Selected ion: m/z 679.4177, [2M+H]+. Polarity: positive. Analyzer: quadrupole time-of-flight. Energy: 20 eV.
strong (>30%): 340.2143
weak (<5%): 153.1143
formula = C19H25N5O
precursor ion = C38H51N10O2+
name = N-[2-(2,3-dihydro-1H-inden-2-yl)ethyl]-2-(4-methyl-4H-1,2,4-triazol-3-yl)pyrrolidine-1-carboxamide
smiles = c1cccc2c1CC(CCNC(=O)N1CCCC1c1nncn1C)C2
